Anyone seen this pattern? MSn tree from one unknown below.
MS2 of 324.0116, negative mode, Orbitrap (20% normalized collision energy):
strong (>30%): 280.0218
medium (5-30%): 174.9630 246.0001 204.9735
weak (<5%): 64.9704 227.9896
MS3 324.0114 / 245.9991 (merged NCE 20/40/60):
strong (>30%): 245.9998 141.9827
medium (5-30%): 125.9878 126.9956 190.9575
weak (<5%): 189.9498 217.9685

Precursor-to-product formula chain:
C11H12ClFNO5S-, minus C2H3FO2 gives C9H9ClNO3S-
Ionization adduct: [M-H]-
What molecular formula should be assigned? C11H13ClFNO5S
Identify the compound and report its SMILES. COc1c(C(=O)O)cc(Cl)cc1S(=O)(=O)NCCCF
Compound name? 5-chloro-3-[(3-fluoropropyl)sulfamoyl]-2-methoxybenzoic acid
